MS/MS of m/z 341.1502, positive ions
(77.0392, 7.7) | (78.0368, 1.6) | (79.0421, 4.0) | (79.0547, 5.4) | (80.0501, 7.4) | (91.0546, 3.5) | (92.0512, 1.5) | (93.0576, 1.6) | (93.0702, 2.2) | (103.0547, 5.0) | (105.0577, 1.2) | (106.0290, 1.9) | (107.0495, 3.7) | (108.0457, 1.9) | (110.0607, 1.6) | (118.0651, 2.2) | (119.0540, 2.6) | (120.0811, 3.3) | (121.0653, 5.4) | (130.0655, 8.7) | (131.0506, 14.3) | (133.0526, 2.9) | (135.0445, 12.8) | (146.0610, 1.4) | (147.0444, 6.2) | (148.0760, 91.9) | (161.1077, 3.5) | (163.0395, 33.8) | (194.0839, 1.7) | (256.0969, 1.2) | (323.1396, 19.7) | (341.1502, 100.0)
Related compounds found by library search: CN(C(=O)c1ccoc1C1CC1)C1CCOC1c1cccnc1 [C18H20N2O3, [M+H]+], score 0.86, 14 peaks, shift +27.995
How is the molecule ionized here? [M+H]+
Candidate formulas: C19H20N2O4 (+1.8 ppm), C9H19ClF2N10 (-6.3 ppm), C13H25ClN2O6 (+8.3 ppm), C16H21F5O2 (-9.5 ppm); 60 CHNOPSFCl formulas within 10 ppm
Proposed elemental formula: C19H20N2O4
Key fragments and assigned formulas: 323.1396 C19H19N2O3+; 163.0395 C9H7O3+; 148.0760 C9H10NO+; 135.0445 C8H7O2+; 131.0506 C9H7O+
Losses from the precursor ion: H2O (water) to 323.1396
Which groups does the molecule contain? carboxylic acid, amide, benzene ring, pyridine
Proposed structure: Cc1cc(C(=O)O)cc(C(=O)N(C)C2CCOC2c2cccnc2)c1
MS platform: Bruker timsTOF Pro 2
Which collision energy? 20/40/60 eV combined
CCS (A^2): 179.7
